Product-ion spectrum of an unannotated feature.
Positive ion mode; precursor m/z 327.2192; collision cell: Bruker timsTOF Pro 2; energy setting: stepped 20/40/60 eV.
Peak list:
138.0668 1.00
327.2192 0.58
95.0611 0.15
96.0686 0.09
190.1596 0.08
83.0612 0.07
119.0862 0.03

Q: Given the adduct [M+H]+, what is the neutral mass? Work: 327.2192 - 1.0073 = 326.2119 Da.
Exam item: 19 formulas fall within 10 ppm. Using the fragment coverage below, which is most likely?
C16H27FN4O2 +0.4 ppm, 100%
C11H28ClFN8 +3.0 ppm, 83%
C19H26N4O +3.9 ppm, 100%
C16H30N4OS -6.5 ppm, 100%
Tied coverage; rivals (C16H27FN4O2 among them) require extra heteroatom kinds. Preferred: C19H26N4O, +3.9 ppm, RDBE 9.
Key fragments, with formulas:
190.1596 C13H20N+, loss of C6H7N3O
138.0668 C6H8N3O+, loss of C13H19N
119.0862 C9H11+, loss of C10H16N4O
96.0686 C5H8N2+, loss of C14H19N2O
95.0611 C5H7N2+, loss of C14H20N2O
83.0612 C4H7N2+, loss of C15H20N2O
Substructure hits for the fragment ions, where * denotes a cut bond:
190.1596 *N1CCCC(c2ccc(CC)cc2)C1
138.0668 *C(=O)NCc1cncn1C
119.0862 *C(*)c1ccc(CC)cc1
96.0686 *Cc1cncn1C
Final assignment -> 3-(4-ethylphenyl)-N-[(1-methyl-1H-imidazol-5-yl)methyl]piperidine-1-carboxamide, C19H26N4O, CCc1ccc(C2CCCN(C(=O)NCc3cncn3C)C2)cc1
